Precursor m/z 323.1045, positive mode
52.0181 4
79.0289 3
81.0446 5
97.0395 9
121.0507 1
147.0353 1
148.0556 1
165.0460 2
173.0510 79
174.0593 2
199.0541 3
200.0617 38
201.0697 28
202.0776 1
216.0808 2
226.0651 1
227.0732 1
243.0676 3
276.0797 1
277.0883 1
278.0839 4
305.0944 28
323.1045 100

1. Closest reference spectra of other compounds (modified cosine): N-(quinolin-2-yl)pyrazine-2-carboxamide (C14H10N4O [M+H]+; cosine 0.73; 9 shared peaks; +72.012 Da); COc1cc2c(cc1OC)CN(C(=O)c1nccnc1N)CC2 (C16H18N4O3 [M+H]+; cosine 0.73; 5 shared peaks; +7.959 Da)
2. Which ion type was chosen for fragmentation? [M+H]+
3. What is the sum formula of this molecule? C16H11FN6O
4. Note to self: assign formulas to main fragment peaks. 305.0944 C16H10FN6+, 200.0617 C11H7FN3+, 81.0446 C4H5N2+, 79.0289 C4H3N2+
5. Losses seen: H2O (water) to 305.0944
6. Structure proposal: O=C(NNc1nc2cc(F)ccc2n2cccc12)c1cnccn1
7. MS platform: Orbitrap ID-X
8. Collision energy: stepped or merged NCE 20/45/60
